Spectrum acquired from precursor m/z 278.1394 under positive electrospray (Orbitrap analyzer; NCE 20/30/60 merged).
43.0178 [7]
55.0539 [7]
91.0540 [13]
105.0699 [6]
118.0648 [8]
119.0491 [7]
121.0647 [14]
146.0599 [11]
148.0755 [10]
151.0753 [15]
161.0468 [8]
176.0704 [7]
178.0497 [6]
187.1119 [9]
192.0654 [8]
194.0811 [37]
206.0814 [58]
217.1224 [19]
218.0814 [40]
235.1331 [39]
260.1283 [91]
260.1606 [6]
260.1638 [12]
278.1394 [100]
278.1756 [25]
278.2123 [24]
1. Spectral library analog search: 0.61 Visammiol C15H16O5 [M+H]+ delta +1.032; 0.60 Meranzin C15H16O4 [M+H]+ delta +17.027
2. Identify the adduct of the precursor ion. [M+H-H2O]+
3. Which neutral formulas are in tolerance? C8H18F5N5O (-1.6 ppm), C16H17N5O (-2.1 ppm), C15H21NO5 (+2.4 ppm), C13H26FNOS2 (-4.4 ppm); 10 CHNOPSFCl formulas within 5 ppm
4. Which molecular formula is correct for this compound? C15H21NO5
5. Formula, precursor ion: C15H20NO4+
6. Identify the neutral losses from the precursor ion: H2O (water) to 260.1283; CHNO (isocyanic acid) to 235.1331
7. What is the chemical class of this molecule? Isoindoles
8. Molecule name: Arcopiniol C
9. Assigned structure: COc1c(C)c(OCC(O)C(C)(C)O)cc2c1CNC2=O
